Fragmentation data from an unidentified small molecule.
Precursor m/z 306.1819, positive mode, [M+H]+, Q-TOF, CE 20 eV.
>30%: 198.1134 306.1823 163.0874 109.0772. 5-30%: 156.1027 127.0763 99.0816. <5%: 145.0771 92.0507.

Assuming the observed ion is [M+H]+, M is 306.1819 - 1.0073 = 305.1746 Da.
For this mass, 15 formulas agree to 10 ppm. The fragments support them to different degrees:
C9H23N9OS 0.0 ppm, 66%
C13H24FN3O4 -1.5 ppm, 66%
C16H23N3O3 +2.2 ppm, 100%
C10H24N7O2P +5.6 ppm, 66%
C9H20FN9O2 +7.3 ppm, 66%
C16H23N3O3 explains the most fragment signal, so it is taken as the formula (+2.2 ppm, 7 rings plus double bonds).
Peak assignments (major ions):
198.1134 C10H16NO3+, loss of C6H8N2
163.0874 C9H11N2O+, loss of C7H13NO2
156.1027 C8H14NO2+, loss of C8H10N2O
145.0771 C9H9N2+, loss of C7H15NO3
127.0763 C7H11O2+, loss of C9H13N3O
109.0772 C6H9N2+, loss of C10H15NO3
99.0816 C6H11O+, loss of C10H13N3O2
It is 3-{[1-(methoxymethyl)cyclobutyl]formamido}-N-(6-methylpyridin-2-yl)propanamide, C16H23N3O3; SMILES string c1ccc(C)nc1NC(=O)CCNC(=O)C1(COC)CCC1.
